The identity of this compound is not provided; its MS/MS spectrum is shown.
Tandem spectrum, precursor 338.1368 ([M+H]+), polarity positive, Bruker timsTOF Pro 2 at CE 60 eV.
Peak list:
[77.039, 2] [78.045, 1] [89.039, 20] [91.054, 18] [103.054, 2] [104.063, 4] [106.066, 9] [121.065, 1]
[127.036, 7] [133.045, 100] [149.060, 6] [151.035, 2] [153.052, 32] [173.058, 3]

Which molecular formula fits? C18H18F3NO2
Putative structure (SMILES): COCc1ccc(C(=O)NC(C)c2cccc(C(F)(F)F)c2)cc1
